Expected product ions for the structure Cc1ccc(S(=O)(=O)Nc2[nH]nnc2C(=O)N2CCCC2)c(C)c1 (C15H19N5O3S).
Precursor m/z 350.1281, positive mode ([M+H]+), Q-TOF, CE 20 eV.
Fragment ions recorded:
SMALL (up to 5%): m/z 153.038 332.118 133.077
MEDIUM (5 to 30%): m/z 180.089 244.051 240.106
LARGE (over 30%): m/z 350.128 169.033 105.071
Ion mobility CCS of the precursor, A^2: 178.6
